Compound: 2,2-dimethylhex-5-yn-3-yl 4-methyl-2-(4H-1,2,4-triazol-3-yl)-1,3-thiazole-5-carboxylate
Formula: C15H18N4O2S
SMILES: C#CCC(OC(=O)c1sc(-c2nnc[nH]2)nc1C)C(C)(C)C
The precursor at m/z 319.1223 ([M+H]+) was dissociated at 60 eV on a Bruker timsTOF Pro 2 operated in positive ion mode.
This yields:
# m/z	intensità
112.0222	100
156.0120	51
211.0292	36
167.0391	33
72.0032	26
85.0112	19
70.9956	18
95.0358	14
100.0219	12
128.0170	11
139.0334	11
93.0449	11
110.0067	10
137.0175	9
125.0173	9
100.0093	9
83.0133	8
73.0106	8
87.9982	7
